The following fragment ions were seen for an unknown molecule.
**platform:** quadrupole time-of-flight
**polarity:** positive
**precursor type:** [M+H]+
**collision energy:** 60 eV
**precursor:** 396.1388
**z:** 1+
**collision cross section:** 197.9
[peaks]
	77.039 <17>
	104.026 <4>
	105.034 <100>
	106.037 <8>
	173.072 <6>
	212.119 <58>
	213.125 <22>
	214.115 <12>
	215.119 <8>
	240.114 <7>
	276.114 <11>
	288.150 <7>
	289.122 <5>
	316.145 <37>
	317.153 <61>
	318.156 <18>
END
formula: C21H21N3O3S
smiles: CS(=O)(=O)c1ccc(C(=O)Nc2ccc(-c3cn4c(n3)CCCC4)cc2)cc1
